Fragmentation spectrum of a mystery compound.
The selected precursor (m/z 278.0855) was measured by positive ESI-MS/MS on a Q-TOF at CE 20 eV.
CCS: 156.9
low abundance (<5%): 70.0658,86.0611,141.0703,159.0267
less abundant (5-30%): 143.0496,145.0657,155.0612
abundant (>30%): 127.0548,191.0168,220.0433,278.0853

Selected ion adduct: [M+H]+. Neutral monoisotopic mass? 277.0773. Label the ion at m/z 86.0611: C4H8NO+. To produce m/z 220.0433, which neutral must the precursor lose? C3H6O. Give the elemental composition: C14H15NO3S. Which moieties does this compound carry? alcohol; sulfonamide; benzene ring. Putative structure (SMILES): O=S(=O)(c1cccc2ccccc12)N1CC(CO)C1.
